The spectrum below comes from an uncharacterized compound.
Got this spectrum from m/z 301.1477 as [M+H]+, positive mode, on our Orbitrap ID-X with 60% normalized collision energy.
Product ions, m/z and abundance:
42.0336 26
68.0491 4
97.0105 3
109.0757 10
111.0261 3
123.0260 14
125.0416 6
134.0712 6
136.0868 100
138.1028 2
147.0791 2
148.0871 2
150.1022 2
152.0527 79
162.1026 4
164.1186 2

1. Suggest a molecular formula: C16H20N4S
2. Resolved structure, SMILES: c1csc2c1CN(C1CN(c3ncnc(C)c3C)C1)CC2
